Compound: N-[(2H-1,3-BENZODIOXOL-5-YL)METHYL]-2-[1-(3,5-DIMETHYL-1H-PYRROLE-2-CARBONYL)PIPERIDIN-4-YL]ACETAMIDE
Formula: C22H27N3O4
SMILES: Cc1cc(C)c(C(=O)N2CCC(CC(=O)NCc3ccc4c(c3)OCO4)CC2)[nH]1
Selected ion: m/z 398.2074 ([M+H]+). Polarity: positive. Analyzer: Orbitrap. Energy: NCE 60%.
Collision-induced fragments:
82.0652/0.17|83.0492/0.02|122.0603/0.12|126.0916/0.45|135.0444/1.00
